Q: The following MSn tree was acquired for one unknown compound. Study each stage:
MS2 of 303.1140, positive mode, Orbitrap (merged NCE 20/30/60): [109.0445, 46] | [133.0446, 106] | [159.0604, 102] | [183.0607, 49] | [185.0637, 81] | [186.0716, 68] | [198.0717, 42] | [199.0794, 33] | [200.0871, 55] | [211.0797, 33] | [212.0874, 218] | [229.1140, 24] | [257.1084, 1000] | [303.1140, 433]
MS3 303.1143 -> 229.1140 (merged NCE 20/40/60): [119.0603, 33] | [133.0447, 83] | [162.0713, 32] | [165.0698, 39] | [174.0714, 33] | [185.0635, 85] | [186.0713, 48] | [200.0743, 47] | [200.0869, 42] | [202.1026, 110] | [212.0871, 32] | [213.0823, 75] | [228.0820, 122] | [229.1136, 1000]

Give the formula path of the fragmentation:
C16H16FN2O3+ -(C2H2O3)-> C14H14FN2+
adduct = [M+H]+
formula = C16H15FN2O3
smiles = O=C(NCCCc1cccc(F)c1)c1ccnc(C(=O)O)c1
